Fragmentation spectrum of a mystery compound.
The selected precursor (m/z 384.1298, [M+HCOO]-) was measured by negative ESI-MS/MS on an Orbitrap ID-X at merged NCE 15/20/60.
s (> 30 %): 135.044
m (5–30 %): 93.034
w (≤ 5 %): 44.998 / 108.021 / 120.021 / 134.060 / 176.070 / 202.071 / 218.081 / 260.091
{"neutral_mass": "339.1318", "fragments": "44.998 CHO2-", "formula": "C16H21NO7", "rdbe": "7", "smiles": "C1(CO)OC(Oc2ccc(C(C)=O)cc2)C(NC(C)=O)C(O)C1O"}
